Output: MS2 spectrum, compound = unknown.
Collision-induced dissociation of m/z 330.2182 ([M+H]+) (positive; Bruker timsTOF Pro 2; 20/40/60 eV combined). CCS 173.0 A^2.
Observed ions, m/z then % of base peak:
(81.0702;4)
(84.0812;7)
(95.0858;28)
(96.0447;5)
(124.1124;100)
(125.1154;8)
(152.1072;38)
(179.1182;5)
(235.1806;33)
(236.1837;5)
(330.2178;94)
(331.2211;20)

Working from [M+H]+: M = 330.2182 - 1.0073 = 329.2109 Da.
Considering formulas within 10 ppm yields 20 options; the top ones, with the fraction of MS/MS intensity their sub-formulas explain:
C16H28FN3O3 -1.7 ppm, 87%
C19H27N3O2 +1.8 ppm, 87%
C17H32NO3P -3.2 ppm, 72%
C12H24FN9O +6.5 ppm, 87%
C16H31N3O2S -8.4 ppm, 87%
Tied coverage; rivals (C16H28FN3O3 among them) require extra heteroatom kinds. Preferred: C19H27N3O2, +1.8 ppm, RDBE 8.
With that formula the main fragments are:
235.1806 C14H23N2O+, loss of C5H5NO
179.1182 C10H15N2O+, loss of C9H13NO
152.1072 C9H14NO+, loss of C10H14N2O
124.1124 C8H14N+, loss of C11H14N2O2
96.0447 C5H6NO+, loss of C14H22N2O
95.0858 C7H11+, loss of C12H17N3O2
84.0812 C5H10N+, loss of C14H18N2O2; tetrahydropyridinium (piperidine type)
81.0702 C6H9+, loss of C13H19N3O2
So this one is (3aS,7aR)-3a-[4-(pyridin-2-yloxy)piperidine-1-carbonyl]-octahydro-1H-isoindole, C19H27N3O2, with SMILES O=C(N1CCC(Oc2ccccn2)CC1)C12CCCCC1CNC2.
